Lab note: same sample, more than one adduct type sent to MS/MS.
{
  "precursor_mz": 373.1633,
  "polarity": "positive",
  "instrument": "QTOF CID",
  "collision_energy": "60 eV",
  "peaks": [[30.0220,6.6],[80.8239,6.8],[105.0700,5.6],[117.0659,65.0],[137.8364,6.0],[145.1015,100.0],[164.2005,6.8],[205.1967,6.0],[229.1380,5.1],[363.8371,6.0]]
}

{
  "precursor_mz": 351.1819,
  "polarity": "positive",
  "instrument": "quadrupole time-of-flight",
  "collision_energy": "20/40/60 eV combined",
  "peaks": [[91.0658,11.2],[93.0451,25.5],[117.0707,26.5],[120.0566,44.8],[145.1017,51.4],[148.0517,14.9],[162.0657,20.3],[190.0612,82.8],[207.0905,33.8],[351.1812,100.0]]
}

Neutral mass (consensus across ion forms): 350.1741 from 373.1633 as [M+Na]+, 350.1746 from 351.1819 as [M+H]+
formula: C20H22N4O2
fragments: from the [M+Na]+ precursor, 145.1015 C11H13+, 105.0700 C8H9+
smiles: Cc1oc(-c2cnn(C)c2)nc1C(=O)NC1(C)CCCc2ccccc21
